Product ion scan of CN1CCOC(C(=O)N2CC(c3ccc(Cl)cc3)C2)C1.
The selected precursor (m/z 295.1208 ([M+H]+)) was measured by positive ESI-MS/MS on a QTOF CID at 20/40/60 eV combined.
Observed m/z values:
strong (>30%): 100.0761 295.1213
medium (5-30%): 70.0652 72.0806 125.0157
weak (<5%): 151.0314 168.0577
CCS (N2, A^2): 179.6
